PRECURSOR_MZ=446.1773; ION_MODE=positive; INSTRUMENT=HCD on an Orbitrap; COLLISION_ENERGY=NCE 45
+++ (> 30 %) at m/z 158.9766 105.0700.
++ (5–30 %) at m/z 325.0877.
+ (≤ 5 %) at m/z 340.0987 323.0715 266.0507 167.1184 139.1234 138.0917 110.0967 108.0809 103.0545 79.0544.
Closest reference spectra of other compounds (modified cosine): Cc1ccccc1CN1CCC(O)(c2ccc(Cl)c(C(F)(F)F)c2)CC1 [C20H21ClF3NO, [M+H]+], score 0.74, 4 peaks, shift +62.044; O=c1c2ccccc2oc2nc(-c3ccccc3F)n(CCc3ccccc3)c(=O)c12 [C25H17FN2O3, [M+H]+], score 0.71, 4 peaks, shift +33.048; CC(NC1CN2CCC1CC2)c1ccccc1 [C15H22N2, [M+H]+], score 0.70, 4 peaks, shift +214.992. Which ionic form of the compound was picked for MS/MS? [M+H]+. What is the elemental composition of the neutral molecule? C24H29Cl2N3O. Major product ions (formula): 325.0877 C16H19Cl2N2O+; 158.9766 C7H5Cl2+; 138.0917 C8H12NO+; 105.0700 C8H9+. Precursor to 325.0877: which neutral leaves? C8H11N. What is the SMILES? Cc1ccc(CNC(=O)N2CCCC3(CCN(Cc4ccc(Cl)c(Cl)c4)C3)C2)cc1.
